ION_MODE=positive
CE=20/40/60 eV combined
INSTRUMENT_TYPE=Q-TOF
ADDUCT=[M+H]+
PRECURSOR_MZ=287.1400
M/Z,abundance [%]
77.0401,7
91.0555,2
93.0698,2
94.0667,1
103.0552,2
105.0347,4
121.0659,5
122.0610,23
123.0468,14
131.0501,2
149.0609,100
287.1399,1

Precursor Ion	C16H19N2O3+
Formula	C16H18N2O3
Smiles	Cc1cc(C)c(C(=O)NCc2ccc3c(c2)OCCO3)[nH]1
